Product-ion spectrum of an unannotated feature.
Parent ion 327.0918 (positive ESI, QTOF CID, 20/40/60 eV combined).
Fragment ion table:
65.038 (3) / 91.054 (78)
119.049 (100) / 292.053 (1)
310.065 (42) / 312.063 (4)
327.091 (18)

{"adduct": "[M+H]+", "formula": "C16H14N4O2S", "smiles": "Cc1ccccc1C(=O)Nc1nc(-c2c[nH]c(C(N)=O)c2)cs1"}
